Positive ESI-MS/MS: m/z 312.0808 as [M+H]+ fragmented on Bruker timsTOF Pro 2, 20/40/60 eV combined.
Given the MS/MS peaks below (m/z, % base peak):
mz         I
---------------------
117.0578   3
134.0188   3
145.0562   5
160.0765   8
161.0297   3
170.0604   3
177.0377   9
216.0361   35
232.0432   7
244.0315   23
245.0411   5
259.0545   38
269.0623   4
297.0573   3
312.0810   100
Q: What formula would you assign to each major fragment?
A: 297.0573 C15H11N3O2S+, 259.0545 C13H11N2O2S+, 244.0315 C12H8N2O2S+, 216.0361 C11H8N2OS+
Q: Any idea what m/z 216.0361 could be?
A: C11H8N2OS+
Q: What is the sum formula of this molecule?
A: C16H13N3O2S
Q: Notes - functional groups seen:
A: methoxy, nitrile, benzene ring, thiophene, pyrimidine
Q: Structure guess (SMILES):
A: c12cc(-c3ccc(OC)cc3)sc1c(=O)n(CCC#N)cn2
